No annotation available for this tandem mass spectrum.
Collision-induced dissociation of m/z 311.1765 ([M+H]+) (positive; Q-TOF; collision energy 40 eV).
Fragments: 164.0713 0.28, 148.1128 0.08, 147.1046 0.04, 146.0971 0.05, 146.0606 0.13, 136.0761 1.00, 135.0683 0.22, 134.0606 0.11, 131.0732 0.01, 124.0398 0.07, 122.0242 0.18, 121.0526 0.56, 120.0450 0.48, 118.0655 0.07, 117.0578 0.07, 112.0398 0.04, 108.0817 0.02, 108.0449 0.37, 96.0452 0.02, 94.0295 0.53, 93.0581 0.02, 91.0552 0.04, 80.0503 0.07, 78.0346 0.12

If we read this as [M+H]+, the neutral should be 311.1765 - 1.0073 = 310.1692 Da.
Filtering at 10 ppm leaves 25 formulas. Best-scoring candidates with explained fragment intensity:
C16H23FN2O3 -0.2 ppm, 94%
C19H22N2O2 +3.5 ppm, 94%
C16H26N2O2S -7.3 ppm, 94%
C12H19FN8O +8.5 ppm, 82%
Parsimony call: C19H22N2O2 (+3.5 ppm, RDBE 10) beats C16H23FN2O3, which covers the fragments equally but needs more heteroatom kinds.
MS2 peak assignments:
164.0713 C9H10NO2+, loss of C10H13N
136.0761 C8H10NO+, loss of C11H13NO
135.0683 C8H9NO+, loss of C11H14NO
121.0526 C7H7NO+, loss of C12H16NO
120.0450 C7H6NO+, loss of C12H17NO
108.0449 C6H6NO+, loss of C13H17NO
94.0295 C5H4NO+, loss of C14H19NO
Possible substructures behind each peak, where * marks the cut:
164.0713 *C(=O)c1ncccc1OCCC
136.0761 *c1ncccc1OCCC
135.0683 *c1ncccc1OCCC
121.0526 *CCOc1cccnc1*
Name: 5,6-dimethyl-1-(3-propoxypyridine-2-carbonyl)-2,3-dihydro-1H-indole; Formula: C19H22N2O2; SMILES: CCCOc1cccnc1C(=O)N1CCc2cc(C)c(C)cc21
